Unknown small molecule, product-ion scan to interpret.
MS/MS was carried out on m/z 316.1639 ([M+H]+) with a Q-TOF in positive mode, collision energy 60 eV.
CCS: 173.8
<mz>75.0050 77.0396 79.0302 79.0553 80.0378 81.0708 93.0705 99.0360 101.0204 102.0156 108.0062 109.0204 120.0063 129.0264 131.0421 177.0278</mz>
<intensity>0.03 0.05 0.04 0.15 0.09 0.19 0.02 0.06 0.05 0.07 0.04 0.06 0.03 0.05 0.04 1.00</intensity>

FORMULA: C15H20F3N3O
GROUPS: amide; pyrazole; trifluoromethyl
SMILES: C1CC2(C1)CN(C(=O)c1cc(C(F)(F)F)nn1C)C2C(C)C
